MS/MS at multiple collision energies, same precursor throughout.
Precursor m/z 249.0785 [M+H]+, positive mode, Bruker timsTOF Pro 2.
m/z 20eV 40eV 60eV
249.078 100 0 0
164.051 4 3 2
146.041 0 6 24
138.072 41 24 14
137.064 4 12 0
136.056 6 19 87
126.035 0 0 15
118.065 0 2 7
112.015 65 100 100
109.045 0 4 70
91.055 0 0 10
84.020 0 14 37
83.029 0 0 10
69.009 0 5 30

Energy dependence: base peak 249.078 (C11H10FN4O2+) at low CE -> 112.015 (C3H2N3O2+) at high CE.
1. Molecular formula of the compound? C11H9FN4O2
2. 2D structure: O=C(c1nc(=O)[nH][nH]1)N1CCc2ccc(F)cc21
3. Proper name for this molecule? 5-(6-fluoro-2,3-dihydro-1H-indole-1-carbonyl)-2,3-dihydro-1H-1,2,4-triazol-3-one
